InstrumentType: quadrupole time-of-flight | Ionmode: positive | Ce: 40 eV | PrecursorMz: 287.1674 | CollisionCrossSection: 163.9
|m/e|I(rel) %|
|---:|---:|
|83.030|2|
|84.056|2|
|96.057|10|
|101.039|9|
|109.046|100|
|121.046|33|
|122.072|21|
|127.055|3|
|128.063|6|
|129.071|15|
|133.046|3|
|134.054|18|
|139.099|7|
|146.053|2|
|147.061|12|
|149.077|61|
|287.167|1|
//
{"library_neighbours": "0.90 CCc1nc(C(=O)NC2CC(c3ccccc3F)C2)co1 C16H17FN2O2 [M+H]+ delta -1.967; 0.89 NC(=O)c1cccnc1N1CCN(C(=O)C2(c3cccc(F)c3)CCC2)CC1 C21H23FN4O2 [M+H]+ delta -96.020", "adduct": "[M+H]+", "formula": "C16H19FN4", "rdbe": "9", "groups": "secondary amine; benzene ring; aryl fluoride", "smiles": "Fc1ccccc1C1(CNC2CCc3ncnn3C2)CC1", "name": "N-{[1-(2-fluorophenyl)cyclopropyl]methyl}-5H,6H,7H,8H-[1,2,4]triazolo[1,5-a]pyridin-6-amine"}
